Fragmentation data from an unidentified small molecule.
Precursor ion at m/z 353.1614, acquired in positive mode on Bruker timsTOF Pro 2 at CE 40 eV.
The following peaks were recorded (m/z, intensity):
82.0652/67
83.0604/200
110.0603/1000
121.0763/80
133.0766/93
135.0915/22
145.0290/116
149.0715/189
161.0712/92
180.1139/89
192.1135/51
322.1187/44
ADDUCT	[M+H]+
PRECURSOR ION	C19H21N4O3+
FORMULA	C19H20N4O3
SMILES	CN1C(=O)CC(CNC(=O)c2cc3ccccc3o2)C1c1nccn1C
